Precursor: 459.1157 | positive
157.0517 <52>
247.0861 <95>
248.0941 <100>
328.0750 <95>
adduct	[M+H]+
formula	C21H22N4O4S2
smiles	COc1cccc2c(Nc3ccc(S(N)(=O)=O)cc3)cc(C(=O)N3CCSCC3)nc12
name	4-{[8-METHOXY-2-(THIOMORPHOLINE-4-CARBONYL)QUINOLIN-4-YL]AMINO}BENZENE-1-SULFONAMIDE
instrument	Orbitrap ID-X
collision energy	60% (normalized)
